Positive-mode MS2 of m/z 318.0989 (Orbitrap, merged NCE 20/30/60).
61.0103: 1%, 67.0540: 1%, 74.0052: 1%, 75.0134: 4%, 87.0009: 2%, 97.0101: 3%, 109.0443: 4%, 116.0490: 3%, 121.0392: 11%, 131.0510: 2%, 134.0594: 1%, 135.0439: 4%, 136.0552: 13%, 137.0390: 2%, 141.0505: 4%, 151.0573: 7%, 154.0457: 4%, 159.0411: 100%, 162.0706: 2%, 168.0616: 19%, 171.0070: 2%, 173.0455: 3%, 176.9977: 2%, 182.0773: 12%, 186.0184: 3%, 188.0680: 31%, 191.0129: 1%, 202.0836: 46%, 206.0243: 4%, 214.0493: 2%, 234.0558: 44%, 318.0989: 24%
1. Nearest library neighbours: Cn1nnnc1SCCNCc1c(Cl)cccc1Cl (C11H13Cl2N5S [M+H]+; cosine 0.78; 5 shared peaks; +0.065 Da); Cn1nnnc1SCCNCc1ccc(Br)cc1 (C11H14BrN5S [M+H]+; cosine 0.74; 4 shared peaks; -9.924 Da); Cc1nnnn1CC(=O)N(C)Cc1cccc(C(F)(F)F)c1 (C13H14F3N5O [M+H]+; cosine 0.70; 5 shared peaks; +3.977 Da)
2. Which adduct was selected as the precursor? [M+H]+
3. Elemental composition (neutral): C12H14F3N5S
4. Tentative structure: c1(SCCNCc2ccccc2C(F)(F)F)nnnn1C
